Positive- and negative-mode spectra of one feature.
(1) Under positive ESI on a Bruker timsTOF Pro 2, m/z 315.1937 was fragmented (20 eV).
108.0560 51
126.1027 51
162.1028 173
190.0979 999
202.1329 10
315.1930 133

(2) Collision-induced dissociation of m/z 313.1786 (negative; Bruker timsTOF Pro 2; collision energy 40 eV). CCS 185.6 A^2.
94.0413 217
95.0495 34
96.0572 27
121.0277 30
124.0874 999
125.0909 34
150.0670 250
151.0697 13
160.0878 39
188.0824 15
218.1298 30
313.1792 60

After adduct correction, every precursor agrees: 314.1864 from 315.1937 as [M+H]+; 314.1859 from 313.1786 as [M-H]-.
So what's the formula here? C16H22N6O
Which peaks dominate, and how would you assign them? from the [M-H]- precursor, 160.0878 C9H10N3-; 150.0670 C7H8N3O-; 124.0874 C6H10N3-; 95.0495 C6H7O-; 94.0413 C4H4N3-
Top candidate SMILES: CCCc1cc(NC(=O)C2CCN(c3cnccn3)CC2)n[nH]1
